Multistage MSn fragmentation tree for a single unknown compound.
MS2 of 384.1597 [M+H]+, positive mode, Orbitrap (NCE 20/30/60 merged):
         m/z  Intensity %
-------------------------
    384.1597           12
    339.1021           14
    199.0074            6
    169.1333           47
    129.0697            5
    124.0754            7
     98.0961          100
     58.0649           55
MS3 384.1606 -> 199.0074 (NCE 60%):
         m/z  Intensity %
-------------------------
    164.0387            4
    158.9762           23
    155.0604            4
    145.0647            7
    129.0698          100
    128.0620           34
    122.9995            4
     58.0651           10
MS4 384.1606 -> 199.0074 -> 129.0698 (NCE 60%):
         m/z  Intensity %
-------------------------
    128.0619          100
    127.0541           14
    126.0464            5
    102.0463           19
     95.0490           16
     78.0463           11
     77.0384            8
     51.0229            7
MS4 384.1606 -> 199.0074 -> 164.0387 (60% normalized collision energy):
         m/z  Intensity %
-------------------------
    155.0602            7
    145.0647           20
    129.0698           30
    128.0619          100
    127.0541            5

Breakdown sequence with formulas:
C19H28Cl2N3O+ -(C9H19N3O)-> C10H9Cl2+ -(Cl2)-> C10H9+
C19H28Cl2N3O+ -(C9H19N3O)-> C10H9Cl2+ -(Cl)-> C10H9Cl+
formula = C19H27Cl2N3O
smiles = CN(C)CC1CCN(C(=O)NCC2CC2c2ccc(Cl)cc2Cl)CC1
